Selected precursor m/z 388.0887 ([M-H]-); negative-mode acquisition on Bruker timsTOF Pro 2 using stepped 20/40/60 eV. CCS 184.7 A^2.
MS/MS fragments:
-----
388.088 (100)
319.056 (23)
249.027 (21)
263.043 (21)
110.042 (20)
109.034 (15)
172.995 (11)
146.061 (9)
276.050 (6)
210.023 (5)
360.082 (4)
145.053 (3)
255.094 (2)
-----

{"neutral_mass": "389.0958", "precursor_ion": "C17H15FN5O3S-", "fragments": "319.056 C15H12FN2O3S-, 210.023 C9H8NO3S-, 146.061 C9H8NO-, 110.042 C6H5FN-", "formula": "C17H16FN5O3S", "rdbe": "12", "groups": "amide; aniline nitrogen; sulfonamide; benzene ring; aryl fluoride", "smiles": "O=C(NCCn1ccnn1)c1cccc(S(=O)(=O)Nc2ccc(F)cc2)c1"}
